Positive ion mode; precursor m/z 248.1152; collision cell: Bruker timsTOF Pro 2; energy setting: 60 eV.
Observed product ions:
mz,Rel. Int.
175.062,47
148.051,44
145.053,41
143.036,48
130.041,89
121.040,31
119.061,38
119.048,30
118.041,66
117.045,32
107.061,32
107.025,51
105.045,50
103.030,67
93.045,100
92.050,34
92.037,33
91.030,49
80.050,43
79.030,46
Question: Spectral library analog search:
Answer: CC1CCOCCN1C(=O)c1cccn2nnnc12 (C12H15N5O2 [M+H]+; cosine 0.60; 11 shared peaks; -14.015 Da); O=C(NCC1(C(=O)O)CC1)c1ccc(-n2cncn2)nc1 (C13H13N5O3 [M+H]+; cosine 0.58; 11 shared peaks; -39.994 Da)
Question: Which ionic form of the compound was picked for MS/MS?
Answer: [M+H]+
Question: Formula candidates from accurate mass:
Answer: C8H14FN5O3 (-0.6 ppm), C9H18N3O3P (-2.6 ppm), C11H13N5O2 (+4.0 ppm), C11H21NOS2 (+5.9 ppm), C6H13F4N5O (+9.3 ppm); 11 CHNOPSFCl formulas within 10 ppm
Question: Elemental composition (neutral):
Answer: C11H13N5O2
Question: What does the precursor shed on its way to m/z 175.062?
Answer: C3H7NO
Question: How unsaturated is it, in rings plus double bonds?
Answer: 8
Question: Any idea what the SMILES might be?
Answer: Cc1noc2ncnc(N(CC(N)=O)C3CC3)c12
